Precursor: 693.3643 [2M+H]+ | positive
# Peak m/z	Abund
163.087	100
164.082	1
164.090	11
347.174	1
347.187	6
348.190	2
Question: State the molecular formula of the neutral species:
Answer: C21H22N4O
Question: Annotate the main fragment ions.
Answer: 347.187 C21H23N4O+; 163.087 C9H11N2O+
Question: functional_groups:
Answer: amide; benzene ring; pyridine; pyrazole
Question: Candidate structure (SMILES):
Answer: Cn1nc(C(=O)Nc2ccccc2Cc2cccnc2)c2c1CCCC2
Question: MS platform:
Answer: Bruker timsTOF Pro 2
Question: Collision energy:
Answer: 60 eV
Question: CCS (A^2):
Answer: 262.1
